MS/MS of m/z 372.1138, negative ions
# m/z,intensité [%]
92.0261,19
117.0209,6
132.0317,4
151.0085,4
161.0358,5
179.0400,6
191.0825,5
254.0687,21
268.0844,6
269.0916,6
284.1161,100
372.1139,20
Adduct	[M-H]-
Formula	C17H19N5O3S
Fragments	179.0400 C7H7N4S-; 151.0085 C5H3N4S-; 117.0209 C5HN4-; 92.0261 C4H2N3-
Groups	amide, methoxy, nitrile, thioether, benzene ring, pyrimidine
Smiles	COc1ccc(CNC(=O)C(C)Sc2ncc(C#N)c(N)n2)cc1OC
Instrument	Bruker timsTOF Pro 2
Collision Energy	stepped 20/40/60 eV
Ccs	182.3
